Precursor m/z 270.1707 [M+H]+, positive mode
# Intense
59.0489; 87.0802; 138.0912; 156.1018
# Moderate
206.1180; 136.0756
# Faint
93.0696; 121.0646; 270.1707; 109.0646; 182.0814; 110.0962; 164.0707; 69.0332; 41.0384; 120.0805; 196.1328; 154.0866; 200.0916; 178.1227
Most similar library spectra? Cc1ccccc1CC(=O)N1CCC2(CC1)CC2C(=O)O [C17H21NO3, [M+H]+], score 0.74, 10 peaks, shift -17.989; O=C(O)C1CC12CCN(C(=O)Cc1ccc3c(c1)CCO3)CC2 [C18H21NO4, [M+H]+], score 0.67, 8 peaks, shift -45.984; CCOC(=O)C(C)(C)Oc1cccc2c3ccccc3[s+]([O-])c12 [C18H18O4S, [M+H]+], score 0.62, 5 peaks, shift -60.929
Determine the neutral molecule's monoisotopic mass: 269.1627
Write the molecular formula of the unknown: C14H23NO4
Exercise: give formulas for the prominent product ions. 206.1180 C12H16NO2+, 156.1018 C8H14NO2+, 138.0912 C8H12NO+, 136.0756 C8H10NO+, 121.0646 C8H9O+, 93.0696 C7H9+, 87.0802 C5H11O+, 59.0489 C3H7O+
How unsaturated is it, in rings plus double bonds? 4
Inferred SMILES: CCOC(CC)C(=O)N1CCC2(CC1)CC2C(=O)O
Instrument: Orbitrap ID-X
Collision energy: 30% (normalized)
